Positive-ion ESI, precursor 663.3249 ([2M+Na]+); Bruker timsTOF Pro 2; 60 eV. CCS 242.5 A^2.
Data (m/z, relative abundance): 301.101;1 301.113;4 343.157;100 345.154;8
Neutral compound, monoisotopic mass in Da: 320.1671. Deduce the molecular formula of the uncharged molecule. C16H24N4OS. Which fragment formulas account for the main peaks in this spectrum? 343.157 C16H24N4NaOS+.
